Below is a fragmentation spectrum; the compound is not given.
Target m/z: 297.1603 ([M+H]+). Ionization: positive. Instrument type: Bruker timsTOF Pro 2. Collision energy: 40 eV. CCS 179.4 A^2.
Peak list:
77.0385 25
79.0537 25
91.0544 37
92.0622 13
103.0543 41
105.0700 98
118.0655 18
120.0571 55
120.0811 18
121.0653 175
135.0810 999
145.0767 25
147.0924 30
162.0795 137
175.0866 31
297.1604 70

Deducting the [M+H]+ adduct from the precursor gives 297.1603 - 1.0073 = 296.1530 Da.
Of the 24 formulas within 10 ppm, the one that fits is C18H20N2O2 (+1.8 ppm, RDBE 10).
Peak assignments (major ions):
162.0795 C9H10N2O+, loss of C9H11O
135.0810 C9H11O+, loss of C9H10N2O
121.0653 C8H9O+, loss of C10H12N2O
120.0571 C8H8O+, loss of C10H13N2O
105.0700 C8H9+, loss of C10H12N2O2
103.0543 C8H7+, loss of C10H14N2O2
91.0544 C7H7+, loss of C11H14N2O2; benzyl/tropylium
Annotation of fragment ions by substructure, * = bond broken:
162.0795 *Nc1ccc2c(c1)CCNC2=O
135.0810 *Cc1ccc(C)c(OC)c1
121.0653 *c1ccc(C)c(OC)c1
120.0571 *c1ccc(C)c(OC)c1
The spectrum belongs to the C18H20N2O2 compound COc1cc(CNc2ccc3c(c2)CCNC3=O)ccc1C.
